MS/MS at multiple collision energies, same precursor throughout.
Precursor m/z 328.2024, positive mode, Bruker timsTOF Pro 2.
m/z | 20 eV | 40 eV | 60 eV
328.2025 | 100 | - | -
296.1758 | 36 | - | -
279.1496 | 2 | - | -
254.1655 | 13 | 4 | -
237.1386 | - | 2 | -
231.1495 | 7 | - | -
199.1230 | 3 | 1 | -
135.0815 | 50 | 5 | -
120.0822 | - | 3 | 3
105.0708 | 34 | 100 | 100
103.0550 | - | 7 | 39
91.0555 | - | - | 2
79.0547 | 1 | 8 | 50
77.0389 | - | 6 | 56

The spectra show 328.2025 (C19H26N3O2+) as the strongest signal at low energy, with 105.0708 (C8H9+) taking its place at high energy.
adduct: [M+H]+
fragments: 296.1758 C18H22N3O+; 254.1655 C16H20N3+; 135.0815 C9H11O+; 105.0708 C8H9+; 103.0550 C8H7+; 79.0547 C6H7+; 77.0389 C6H5+
formula: C19H25N3O2
smiles: COCc1cccc(Cn2nc(C)c(C3CCCC(=O)N3)c2C)c1
name: 6-(1-{[3-(methoxymethyl)phenyl]methyl}-3,5-dimethyl-1H-pyrazol-4-yl)piperidin-2-one
